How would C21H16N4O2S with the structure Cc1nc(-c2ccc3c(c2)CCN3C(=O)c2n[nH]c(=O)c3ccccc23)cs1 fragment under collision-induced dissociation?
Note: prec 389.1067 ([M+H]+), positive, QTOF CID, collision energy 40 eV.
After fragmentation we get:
mz,intensity,formula
90.0345,6,
117.0453,10,C7H5N2+
130.0658,3,C9H8N+
145.0403,74,C8H5N2O+
173.0352,46,C9H5N2O2+
175.0456,7,C10H9NS+
176.0536,7,C10H10NS+
215.0646,34,C12H11N2S+
216.0724,86,C12H12N2S+
217.0798,100,C12H13N2S+
243.0598,4,C13H11N2OS+
389.1084,4,C21H17N4O2S+
Ion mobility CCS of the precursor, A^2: 202.7
